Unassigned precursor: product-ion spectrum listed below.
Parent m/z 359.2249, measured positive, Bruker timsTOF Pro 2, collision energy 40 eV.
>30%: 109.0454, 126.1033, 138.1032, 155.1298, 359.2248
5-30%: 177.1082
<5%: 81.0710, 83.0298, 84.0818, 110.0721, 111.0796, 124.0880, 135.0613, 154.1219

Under [M+H]+, neutral M equals 359.2249 - 1.0073 = 358.2176 Da.
Tolerance 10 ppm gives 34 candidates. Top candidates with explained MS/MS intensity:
C17H28F2N4O2 -1.1 ppm, 98%
C20H27FN4O +2.0 ppm, 98%
C23H26N4 +5.2 ppm, 56%
C13H24F2N10 +6.4 ppm, 98%
C17H31FN4OS -7.4 ppm, 98%
Explained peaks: C20H27FN4O ties C13H24F2N10. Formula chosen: C20H27FN4O (+2.0 ppm, RDBE 9).
Proposed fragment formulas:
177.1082 C12H14F+, loss of C8H14N4O
155.1298 C7H15N4+, loss of C13H13FO
135.0613 C9H8F+, loss of C11H20N4O
126.1033 C6H12N3+, loss of C14H16FNO
111.0796 C7H11O+, loss of C13H17FN4
109.0454 C7H6F+, loss of C13H22N4O; fluorobenzyl
81.0710 C6H9+, loss of C14H19FN4O
Suggested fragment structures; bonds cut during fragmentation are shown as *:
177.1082 *C1(c2ccc(F)cc2)CCCCC1
155.1298 *NCc1nnc(C(C)C)n1C
126.1033 *c1nnc(C(C)C)n1C
111.0796 *C(=O)C1(*)CCCCC1
What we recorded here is 1-(4-fluorophenyl)-N-{[4-methyl-5-(propan-2-yl)-4H-1,2,4-triazol-3-yl]methyl}cyclohexane-1-carboxamide, with formula C20H27FN4O and SMILES CC(C)c1nnc(CNC(=O)C2(c3ccc(F)cc3)CCCCC2)n1C.
